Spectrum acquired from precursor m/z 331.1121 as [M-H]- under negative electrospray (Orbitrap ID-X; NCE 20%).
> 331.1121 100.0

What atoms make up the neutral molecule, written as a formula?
C17H20N2O3S
